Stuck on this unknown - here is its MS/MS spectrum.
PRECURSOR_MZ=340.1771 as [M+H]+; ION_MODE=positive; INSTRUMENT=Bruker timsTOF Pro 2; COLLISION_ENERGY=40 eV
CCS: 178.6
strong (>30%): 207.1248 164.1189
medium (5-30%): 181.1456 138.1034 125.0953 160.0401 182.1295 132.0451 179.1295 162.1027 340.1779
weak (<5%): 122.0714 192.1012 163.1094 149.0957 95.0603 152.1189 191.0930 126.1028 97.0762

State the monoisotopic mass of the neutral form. 339.1695
Best-fit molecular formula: C18H21N5O2
Connectivity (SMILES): CC(C)c1nnc2n1CC(NC(=O)Cc1noc3ccccc13)CC2
